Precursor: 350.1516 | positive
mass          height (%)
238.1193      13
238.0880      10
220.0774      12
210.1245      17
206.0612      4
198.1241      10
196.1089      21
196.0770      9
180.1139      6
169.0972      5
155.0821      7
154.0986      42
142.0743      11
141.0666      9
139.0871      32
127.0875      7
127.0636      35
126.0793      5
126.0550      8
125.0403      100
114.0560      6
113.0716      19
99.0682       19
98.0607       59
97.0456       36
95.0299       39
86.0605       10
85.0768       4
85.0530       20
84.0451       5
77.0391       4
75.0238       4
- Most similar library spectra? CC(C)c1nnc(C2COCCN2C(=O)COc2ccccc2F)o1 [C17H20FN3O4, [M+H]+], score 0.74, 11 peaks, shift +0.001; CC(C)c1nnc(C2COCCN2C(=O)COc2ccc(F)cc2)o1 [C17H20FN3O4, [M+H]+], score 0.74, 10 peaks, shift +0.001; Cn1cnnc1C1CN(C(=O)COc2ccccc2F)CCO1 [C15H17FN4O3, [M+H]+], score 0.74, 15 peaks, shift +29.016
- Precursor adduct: [M+H]+
- Monoisotopic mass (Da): 349.1438
- So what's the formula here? C17H20FN3O4
- Neutral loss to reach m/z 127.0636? C11H12FN2O2
- SMILES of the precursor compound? CC(C)c1nnc(C2CN(C(=O)COc3ccc(F)cc3)CCO2)o1
- Annotated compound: 2-(4-fluorophenoxy)-1-{2-[5-(propan-2-yl)-1,3,4-oxadiazol-2-yl]morpholin-4-yl}ethan-1-one
- Instrument: Bruker timsTOF Pro 2
- Energy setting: 40 eV
- Collision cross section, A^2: 173.9
